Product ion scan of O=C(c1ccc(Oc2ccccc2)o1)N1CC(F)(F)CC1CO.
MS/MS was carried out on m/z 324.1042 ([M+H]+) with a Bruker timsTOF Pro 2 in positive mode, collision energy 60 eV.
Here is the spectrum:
- +++ (over 30%): 131.050 [C6H8FO2+],103.055 [C5H8FO+],77.040
- ++ (5 to 30%): 187.040 [C11H7O3+]
- + (up to 5%): 111.008
CCS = 171.3
